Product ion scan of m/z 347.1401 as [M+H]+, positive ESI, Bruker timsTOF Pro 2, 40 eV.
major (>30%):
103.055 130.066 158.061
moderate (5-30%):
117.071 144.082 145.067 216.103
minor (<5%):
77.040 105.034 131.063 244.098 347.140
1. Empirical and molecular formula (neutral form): C21H18N2O3
2. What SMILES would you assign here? CC1(c2ccccc2)CC(=O)N(Cc2coc(-c3ccccc3)n2)C1=O
